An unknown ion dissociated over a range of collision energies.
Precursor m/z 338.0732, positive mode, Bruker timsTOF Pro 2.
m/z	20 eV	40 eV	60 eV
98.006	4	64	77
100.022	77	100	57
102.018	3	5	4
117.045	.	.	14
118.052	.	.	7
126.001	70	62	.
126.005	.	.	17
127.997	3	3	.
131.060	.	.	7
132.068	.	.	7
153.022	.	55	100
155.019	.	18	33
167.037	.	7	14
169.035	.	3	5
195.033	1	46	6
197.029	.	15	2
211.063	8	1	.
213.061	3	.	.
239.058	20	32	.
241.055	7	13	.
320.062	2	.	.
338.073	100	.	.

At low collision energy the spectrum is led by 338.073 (C15H17ClN3O2S+); at high energy, 153.022 (C7H6ClN2+) takes over.
{"adduct": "[M+H]+", "fragments": "239.058 C11H12ClN2O2+; 195.033 C9H8ClN2O+; 167.037 C8H8ClN2+; 153.022 C7H6ClN2+; 126.001 C5H4NOS+; 117.045 C7H5N2+; 100.022 C4H6NS+; 98.006 C4H4NS+", "formula": "C15H16ClN3O2S", "smiles": "Cc1ncc(C(=O)Nc2cccc(Cl)c2N2CCOCC2)s1"}
